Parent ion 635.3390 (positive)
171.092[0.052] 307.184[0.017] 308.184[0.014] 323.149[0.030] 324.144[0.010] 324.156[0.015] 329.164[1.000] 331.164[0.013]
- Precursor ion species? [2M+Na]+
- Computed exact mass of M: 306.1744
- Based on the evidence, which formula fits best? C17H23FN2O2
- Which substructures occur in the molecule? amide, benzene ring, aryl fluoride
- State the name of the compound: N-(3-cyclopentylpropyl)-5-acetamido-2-fluorobenzamide
- Give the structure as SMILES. CC(=O)Nc1ccc(F)c(C(=O)NCCCC2CCCC2)c1
- Instrument: Bruker timsTOF Pro 2
- CE: 20/40/60 eV combined
- CCS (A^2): 252.0
